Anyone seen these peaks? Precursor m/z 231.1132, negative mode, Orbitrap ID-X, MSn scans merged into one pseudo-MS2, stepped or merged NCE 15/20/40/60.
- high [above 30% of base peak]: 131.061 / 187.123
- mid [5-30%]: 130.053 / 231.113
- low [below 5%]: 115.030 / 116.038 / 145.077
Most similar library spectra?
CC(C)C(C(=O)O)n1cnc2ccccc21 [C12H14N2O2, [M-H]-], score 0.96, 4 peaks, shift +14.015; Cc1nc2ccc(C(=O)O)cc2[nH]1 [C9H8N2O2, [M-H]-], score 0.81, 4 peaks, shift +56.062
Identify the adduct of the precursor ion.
[M-H]-
Neutral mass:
232.1212
Chemical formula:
C13H16N2O2
Propose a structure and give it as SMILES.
Cc1nc2ccccc2n1C(C(=O)O)C(C)C
